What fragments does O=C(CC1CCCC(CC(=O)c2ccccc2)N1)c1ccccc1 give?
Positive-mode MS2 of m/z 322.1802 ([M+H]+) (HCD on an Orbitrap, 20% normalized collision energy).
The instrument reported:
large (> 30 %): 202.1227 [C13H16NO+]. medium (5–30 %): 82.0650 [C5H8N+] 322.1804 [C21H24NO2+].
